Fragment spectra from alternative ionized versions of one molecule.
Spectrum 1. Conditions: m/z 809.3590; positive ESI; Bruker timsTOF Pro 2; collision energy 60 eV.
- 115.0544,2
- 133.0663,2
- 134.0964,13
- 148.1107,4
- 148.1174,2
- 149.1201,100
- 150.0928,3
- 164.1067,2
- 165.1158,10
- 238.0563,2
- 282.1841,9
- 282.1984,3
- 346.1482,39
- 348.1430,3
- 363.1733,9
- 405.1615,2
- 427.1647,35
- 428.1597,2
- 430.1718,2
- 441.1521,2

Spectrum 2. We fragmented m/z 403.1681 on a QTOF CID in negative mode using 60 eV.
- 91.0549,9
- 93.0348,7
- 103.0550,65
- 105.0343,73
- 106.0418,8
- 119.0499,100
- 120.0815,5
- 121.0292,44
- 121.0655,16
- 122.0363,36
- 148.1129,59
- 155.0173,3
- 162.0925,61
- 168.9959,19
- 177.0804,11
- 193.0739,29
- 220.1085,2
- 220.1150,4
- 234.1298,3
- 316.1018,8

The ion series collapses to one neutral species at 404.1759 from 809.3590 as [2M+H]+; 404.1754 from 403.1681 as [M-H]-.
What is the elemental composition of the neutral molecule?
C21H28N2O4S
Assign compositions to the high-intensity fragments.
from the [2M+H]+ precursor, 346.1482 C19H24NO3S+; 149.1201 C10H15N+; 148.1107 C10H14N+; 134.0964 C9H12N+
Structure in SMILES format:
C(C)c1cccc(CC)c1NS(=O)(=O)c1cc(CCNC(C)=O)ccc1OC
